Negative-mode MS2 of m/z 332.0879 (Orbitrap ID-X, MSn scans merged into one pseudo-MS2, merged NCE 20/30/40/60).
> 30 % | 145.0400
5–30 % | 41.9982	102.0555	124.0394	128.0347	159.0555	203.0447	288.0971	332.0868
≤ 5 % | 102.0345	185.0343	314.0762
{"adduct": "[M-H]-", "candidate_formulas": "C8H18ClF2N7OS (+0.5 ppm), C15H15N3O6 (-2.7 ppm), C21H13F2NO (-4.0 ppm); 31 CHNOPSFCl formulas within 5 ppm", "formula": "C15H15N3O6", "diagnostic_ions": "41.9982 = cyanate", "class": "Amino acids, peptides, and analogues", "smiles": "O=C(O)CCC(NC(=O)Cn1cnc2ccccc2c1=O)C(=O)O"}
